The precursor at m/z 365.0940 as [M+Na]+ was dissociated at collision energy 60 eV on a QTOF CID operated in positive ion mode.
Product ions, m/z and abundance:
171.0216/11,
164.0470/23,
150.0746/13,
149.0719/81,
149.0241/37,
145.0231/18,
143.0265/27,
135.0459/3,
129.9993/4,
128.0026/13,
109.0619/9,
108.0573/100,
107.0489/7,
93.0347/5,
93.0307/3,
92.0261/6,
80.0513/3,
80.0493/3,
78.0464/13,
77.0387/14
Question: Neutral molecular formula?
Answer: C18H18N2O3S
Question: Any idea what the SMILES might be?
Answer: COc1ccc(NC(=O)C2CSCN2C(=O)c2ccccc2)cc1
